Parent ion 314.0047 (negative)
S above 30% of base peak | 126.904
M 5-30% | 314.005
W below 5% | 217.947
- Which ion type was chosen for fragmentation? [M-H]-
- Provide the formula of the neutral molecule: C12H14INO
- Can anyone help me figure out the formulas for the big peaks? 126.904 I-
- Telltale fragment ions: 126.904 = iodide
- What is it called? N-(4-iodophenyl)cyclopentanecarboxamide
- Report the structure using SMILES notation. O=C(Nc1ccc(I)cc1)C1CCCC1
- Instrument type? Orbitrap ID-X
- Collision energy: NCE 45
